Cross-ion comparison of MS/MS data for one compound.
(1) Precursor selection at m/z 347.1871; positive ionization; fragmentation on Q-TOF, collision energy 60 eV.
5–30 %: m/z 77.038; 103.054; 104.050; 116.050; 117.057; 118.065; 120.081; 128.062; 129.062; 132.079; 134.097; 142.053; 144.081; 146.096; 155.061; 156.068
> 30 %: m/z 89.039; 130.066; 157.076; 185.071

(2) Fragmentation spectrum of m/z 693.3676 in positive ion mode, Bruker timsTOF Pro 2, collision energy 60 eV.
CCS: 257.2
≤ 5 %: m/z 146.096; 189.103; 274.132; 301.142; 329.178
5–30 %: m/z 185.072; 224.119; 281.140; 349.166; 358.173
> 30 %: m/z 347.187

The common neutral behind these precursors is 346.1798 from 347.1871 as [M+H]+; 346.1802 from 693.3676 as [2M+H]+.
{"formula": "C21H22N4O", "fragments": "from the [2M+H]+ precursor, 347.187 C21H23N4O+, 224.119 C14H14N3+, 189.103 C11H13N2O+, 185.072 C11H9N2O+", "smiles": "Cc1ccncc1C1CCN(C(=O)c2ccc(-n3cccn3)c(C)c2)C1"}
